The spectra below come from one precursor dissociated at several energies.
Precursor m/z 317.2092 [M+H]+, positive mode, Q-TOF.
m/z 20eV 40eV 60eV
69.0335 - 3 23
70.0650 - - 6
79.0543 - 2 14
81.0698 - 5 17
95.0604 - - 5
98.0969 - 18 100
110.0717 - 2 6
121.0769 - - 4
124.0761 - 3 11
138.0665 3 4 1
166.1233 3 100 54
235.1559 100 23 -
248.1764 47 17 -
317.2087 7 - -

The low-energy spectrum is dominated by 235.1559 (C12H19N4O+), the high-energy spectrum by 98.0969 (C6H12N+).
1. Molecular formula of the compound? C16H24N6O
2. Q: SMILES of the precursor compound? Cc1cnn(CC2CCCCN2C(=O)CCCn2cncn2)c1
